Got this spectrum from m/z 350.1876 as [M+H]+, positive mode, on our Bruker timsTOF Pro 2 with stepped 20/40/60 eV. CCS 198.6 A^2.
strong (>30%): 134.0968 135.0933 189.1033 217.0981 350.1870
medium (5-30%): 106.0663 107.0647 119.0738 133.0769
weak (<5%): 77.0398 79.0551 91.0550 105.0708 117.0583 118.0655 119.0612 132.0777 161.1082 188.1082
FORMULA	C21H23N3O2
FRAGMENTS	217.0981 C12H13N2O2+; 189.1033 C11H13N2O+; 135.0933 C8H11N2+; 134.0968 C9H12N+; 119.0738 C8H9N+
GROUPS	amide, lactam, benzene ring, pyridine
SMILES	c12cccnc1CCCN2C(=O)C1CC(=O)N(c2ccc(CC)cc2)C1
